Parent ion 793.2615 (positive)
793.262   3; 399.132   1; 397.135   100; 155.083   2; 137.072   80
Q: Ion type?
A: [2M+H]+
Q: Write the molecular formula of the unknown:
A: C17H21FN4O4S
Q: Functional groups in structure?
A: amide, sulfonamide, benzene ring, morpholine, pyrazole, aryl fluoride
Q: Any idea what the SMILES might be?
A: N(C(=O)c1cc(CCC)n[nH]1)c1ccc(F)c(S(=O)(=O)N2CCOCC2)c1
Q: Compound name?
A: N-[4-fluoro-3-(morpholine-4-sulfonyl)phenyl]-3-propyl-1H-pyrazole-5-carboxamide
Q: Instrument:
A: Bruker timsTOF Pro 2
Q: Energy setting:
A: 20/40/60 eV combined
Q: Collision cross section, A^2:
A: 281.1
